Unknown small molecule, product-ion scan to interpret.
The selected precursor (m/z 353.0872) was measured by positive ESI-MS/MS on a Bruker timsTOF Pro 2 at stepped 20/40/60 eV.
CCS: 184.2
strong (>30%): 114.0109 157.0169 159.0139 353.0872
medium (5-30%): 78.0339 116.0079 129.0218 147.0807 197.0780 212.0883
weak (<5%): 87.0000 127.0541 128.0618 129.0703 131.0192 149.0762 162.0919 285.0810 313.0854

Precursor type [M+H]+; M(neutral) = 353.0872 - 1.0073 = 352.0799 Da.
At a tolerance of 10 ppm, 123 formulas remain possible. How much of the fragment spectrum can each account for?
C11H13N8O4P +0.5 ppm, 100%
C12H12F4N4O4 +1.3 ppm, 100%
C10H9FN10O4 +2.0 ppm, 100%
C17H15ClF2N2O2 +2.6 ppm, 100%
Explained-intensity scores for C17H15ClF2N2O2 and C11H13N8O4P are indistinguishable; the molecular formula is C17H15ClF2N2O2 (+2.6 ppm, RDBE 10).
The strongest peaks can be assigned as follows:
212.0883 C11H12F2NO+, loss of C6H4ClNO
197.0780 C11H11F2O+, loss of C6H5ClN2O
157.0169 C6H6ClN2O+, loss of C11H10F2O
147.0807 C10H11O+, loss of C7H5ClF2N2O
129.0218 C5H6ClN2+, loss of C12H10F2O2
114.0109 C5H5ClN+, loss of C12H11F2NO2
78.0339 C5H4N+, loss of C12H12ClF2NO2
Q: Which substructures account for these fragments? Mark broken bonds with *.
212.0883 *NC1CCCc2cc(OC(F)F)ccc21
197.0780 *C1CCCc2cc(OC(F)F)ccc21
157.0169 *NC(=O)c1ccncc1Cl
147.0807 *Oc1ccc2c(c1)CCCC2*
With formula C17H15ClF2N2O2, the structure that explains the spectrum is c1c(OC(F)F)ccc2c1CCCC2NC(=O)c1ccncc1Cl.
FYI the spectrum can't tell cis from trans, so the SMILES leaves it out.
